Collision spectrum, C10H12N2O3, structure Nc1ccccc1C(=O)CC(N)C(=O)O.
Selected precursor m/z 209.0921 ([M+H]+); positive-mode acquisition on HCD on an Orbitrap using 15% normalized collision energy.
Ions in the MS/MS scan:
high, 30-100%:
94.0651 [C6H8N+] 136.0758 [C8H10NO+] 146.0601 [C9H8NO+] 192.0656 [C10H10NO3+]
mid, 5-30%:
74.0236 [C2H4NO2+] 120.0445 [C7H6NO+] 150.0550 163.0867 [C9H11N2O+] 164.0709 [C9H10NO2+] 174.0552 [C10H8NO2+] 209.0923 [C10H13N2O3+]
low, 0-5%:
99.0077 [C4H3O3+]
